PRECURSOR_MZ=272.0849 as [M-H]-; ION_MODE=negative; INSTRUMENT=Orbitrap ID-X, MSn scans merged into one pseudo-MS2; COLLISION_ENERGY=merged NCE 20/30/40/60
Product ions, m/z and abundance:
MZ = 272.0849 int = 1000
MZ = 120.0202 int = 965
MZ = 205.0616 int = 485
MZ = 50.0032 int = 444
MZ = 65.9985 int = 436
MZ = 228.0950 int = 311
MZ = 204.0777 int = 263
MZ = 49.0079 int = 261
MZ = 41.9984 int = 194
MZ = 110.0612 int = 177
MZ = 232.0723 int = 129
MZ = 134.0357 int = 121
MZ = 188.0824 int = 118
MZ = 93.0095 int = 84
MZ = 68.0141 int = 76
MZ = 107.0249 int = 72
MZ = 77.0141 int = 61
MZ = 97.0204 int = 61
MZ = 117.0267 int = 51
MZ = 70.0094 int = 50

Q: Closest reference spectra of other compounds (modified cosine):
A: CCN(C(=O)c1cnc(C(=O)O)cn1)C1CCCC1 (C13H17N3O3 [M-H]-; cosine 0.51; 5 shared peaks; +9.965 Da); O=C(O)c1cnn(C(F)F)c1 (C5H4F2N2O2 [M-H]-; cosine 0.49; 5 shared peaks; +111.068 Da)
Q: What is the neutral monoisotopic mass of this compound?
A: 273.0925
Q: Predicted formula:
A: C11H13F2N3O3
Q: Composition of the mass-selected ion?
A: C11H12F2N3O3-
Q: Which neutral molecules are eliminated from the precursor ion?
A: CO2 (carbon dioxide) to 228.0950
Q: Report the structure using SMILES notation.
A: O=C(O)C1CCCN(C(=O)c2cnn(C(F)F)c2)C1
